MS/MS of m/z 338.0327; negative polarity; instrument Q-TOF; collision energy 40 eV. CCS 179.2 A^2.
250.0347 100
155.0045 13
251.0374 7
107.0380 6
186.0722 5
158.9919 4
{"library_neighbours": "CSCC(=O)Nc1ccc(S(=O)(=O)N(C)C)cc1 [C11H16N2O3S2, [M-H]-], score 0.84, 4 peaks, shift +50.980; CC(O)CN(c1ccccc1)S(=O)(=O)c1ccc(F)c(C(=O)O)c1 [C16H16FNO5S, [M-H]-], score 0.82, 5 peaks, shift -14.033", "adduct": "[M-H]-", "candidate_formulas": "C15H14FNO3S2 (+0.2 ppm), C8H18ClNO9S (+2.6 ppm), C11H16ClFN3O2PS (+7.8 ppm); 101 CHNOPSFCl formulas within 10 ppm", "formula": "C15H14FNO3S2", "fragments": "250.0347 C12H9FNO2S-, 158.9919 C6H4FO2S-, 155.0045 C6H5NO2S-", "rdbe": "9", "groups": "amide; sulfone; thioether; benzene ring; aryl fluoride", "name": "N-[4-(4-fluorobenzenesulfonyl)phenyl]-2-(methylsulfanyl)acetamide", "smiles": "CSCC(=O)Nc1ccc(S(=O)(=O)c2ccc(F)cc2)cc1"}
